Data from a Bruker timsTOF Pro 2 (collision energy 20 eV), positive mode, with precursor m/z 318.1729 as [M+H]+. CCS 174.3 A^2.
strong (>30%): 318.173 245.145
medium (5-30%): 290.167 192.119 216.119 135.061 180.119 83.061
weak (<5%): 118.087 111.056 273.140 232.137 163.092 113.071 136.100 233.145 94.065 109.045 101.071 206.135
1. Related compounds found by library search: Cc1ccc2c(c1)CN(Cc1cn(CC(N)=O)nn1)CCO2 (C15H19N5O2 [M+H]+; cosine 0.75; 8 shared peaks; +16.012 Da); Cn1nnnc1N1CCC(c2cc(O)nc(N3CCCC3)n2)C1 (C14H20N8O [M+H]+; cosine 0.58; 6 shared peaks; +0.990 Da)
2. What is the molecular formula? C16H20FN5O
3. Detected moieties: amide; tertiary amine; benzene ring; piperidine; aryl fluoride
4. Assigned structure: NC(=O)Cn1cc(CN2CCCCC2c2ccc(F)cc2)nn1
